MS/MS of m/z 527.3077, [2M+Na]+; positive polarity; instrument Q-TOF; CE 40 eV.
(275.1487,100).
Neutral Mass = 252.1586
Formula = C12H20N4O2
Fragments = 275.1487 C12H20N4NaO2+
Rdbe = 5
